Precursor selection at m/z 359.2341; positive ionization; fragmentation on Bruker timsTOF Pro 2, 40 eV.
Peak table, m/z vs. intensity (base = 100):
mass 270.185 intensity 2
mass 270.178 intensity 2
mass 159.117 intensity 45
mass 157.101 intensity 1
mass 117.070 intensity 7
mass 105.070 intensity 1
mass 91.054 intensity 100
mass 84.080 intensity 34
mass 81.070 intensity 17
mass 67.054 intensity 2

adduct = [M+H]+
formula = C21H30N2O3
smiles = CN(CC(=O)O)C1CCN(C(=O)C2CCC(c3ccccc3)CC2)CC1
